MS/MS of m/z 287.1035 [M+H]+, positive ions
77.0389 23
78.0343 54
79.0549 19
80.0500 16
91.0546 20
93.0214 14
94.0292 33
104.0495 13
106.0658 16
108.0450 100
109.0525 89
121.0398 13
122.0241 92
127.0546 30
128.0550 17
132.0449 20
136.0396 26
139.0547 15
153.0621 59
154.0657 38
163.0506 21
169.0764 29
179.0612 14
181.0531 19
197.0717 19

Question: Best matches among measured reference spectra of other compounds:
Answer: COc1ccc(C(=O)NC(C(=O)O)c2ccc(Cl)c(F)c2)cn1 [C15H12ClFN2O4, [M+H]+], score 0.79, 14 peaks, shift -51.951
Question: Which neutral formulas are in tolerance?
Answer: C8H20ClN4O3P (+0.2 ppm), C18H13F3 (-2.5 ppm), C15H14N2O4 (+3.0 ppm), C9H23N2O2PS2 (+8.3 ppm); 39 CHNOPSFCl formulas within 10 ppm
Question: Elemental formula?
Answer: C15H14N2O4
Question: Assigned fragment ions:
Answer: 122.0241 C6H4NO2+, 109.0525 C6H7NO+, 108.0450 C6H6NO+
Question: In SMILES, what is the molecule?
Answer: COc1ccc(C(=O)NC(C(=O)O)c2ccccc2)cn1
Question: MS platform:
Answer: Bruker timsTOF Pro 2
Question: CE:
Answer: 60 eV
Question: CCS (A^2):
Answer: 171.2
